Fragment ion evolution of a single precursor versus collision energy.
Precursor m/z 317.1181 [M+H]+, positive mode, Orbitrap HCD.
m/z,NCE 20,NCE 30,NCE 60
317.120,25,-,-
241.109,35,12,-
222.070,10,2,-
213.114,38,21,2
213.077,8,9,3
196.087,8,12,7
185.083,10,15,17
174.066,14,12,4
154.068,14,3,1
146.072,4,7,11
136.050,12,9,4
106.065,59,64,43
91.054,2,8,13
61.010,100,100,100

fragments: 154.068 C8H12NS+, 106.065 C7H8N+, 91.054 C7H7+, 61.010 C2H5S+
formula: C14H16N6OS
smiles: c1cccn1C(CCSC)C(=O)Nc1ccn2nnnc2c1
